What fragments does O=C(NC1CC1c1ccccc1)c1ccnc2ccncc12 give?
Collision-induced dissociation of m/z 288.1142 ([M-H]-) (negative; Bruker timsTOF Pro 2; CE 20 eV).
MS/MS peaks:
129.0455: 1.00, 158.0610: 0.23, 184.0516: 0.06, 219.0934: 0.08, 243.0944: 0.04, 245.1088: 0.03, 288.1145: 0.31
